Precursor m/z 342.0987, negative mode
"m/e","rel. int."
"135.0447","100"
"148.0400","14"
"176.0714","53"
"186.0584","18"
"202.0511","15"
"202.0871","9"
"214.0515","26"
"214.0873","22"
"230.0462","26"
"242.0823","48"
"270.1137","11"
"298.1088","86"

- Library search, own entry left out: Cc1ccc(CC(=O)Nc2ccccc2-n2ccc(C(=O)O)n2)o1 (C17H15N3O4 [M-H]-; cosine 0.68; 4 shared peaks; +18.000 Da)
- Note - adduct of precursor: [M-H]-
- Write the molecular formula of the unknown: C18H17NO6
- Precursor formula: C18H16NO6-
- Rings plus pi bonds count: 11
- Structural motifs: carboxylic acid; amide; benzene ring; pyrrolidine; furan
- Annotated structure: O=C(O)c1coc(C(=O)N2CCCC2c2ccc3c(c2)OCCO3)c1
- Which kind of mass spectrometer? Bruker timsTOF Pro 2
- CE: 40 eV
- CCS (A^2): 177.9
